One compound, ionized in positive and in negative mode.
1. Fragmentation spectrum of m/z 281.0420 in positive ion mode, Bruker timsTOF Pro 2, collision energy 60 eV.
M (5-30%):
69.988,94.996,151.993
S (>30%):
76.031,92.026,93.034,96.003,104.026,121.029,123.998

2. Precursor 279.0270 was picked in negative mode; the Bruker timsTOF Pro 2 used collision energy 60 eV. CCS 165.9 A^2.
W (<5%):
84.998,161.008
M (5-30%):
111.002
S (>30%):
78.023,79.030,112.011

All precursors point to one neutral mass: 280.0347 from 281.0420 as [M+H]+, 280.0343 from 279.0270 as [M-H]-.
Formula: C12H12N2O2S2
Fragments: from the [M-H]- precursor, 112.011 C4H4N2S-; 111.002 C4H3N2S-
Smiles: Cc1cnc(NC(=O)c2ccc(S(C)=O)cc2)s1
